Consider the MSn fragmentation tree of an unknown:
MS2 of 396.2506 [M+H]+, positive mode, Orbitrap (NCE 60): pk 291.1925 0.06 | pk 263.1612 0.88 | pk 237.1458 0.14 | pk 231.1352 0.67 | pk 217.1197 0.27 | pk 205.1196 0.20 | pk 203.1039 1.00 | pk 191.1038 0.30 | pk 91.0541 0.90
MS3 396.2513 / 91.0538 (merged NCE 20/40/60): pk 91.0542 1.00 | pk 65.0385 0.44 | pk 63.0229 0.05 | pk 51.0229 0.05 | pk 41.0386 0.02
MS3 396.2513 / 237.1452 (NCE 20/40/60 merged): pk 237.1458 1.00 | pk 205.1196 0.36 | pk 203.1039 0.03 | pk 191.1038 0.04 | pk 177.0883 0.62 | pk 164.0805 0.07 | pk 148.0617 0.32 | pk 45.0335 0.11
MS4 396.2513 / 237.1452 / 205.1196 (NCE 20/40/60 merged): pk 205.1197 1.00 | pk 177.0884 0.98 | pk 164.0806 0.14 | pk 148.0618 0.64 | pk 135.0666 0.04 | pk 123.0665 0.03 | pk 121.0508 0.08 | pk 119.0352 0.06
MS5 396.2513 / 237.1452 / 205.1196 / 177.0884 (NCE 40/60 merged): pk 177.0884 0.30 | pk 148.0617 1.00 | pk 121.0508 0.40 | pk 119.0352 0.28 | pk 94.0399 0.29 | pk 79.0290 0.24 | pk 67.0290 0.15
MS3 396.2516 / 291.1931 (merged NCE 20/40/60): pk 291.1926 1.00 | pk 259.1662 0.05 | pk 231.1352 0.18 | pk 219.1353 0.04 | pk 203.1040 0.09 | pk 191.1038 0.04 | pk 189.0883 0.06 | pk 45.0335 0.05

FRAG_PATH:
C21H30N7O+, minus C14H23N7O gives C7H7+
C21H30N7O+, minus C11H13N gives C10H17N6O+, minus CH4O gives C9H13N6+, minus C2H4 gives C7H9N6+
C21H30N7O+, minus C7H7N gives C14H23N6O+
Formula	C21H29N7O
Smiles	COCCCNc1nc(N2CCN(Cc3ccccc3)CC2)nc2c1cnn2C
